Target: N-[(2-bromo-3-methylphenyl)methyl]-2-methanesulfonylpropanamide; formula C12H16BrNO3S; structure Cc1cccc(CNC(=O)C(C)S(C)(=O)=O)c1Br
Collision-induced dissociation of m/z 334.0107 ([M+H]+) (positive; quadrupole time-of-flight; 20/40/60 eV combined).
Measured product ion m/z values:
strong (>30%): 182.981
medium (5-30%): 103.055 104.063
weak (<5%): 77.040 78.047 95.086
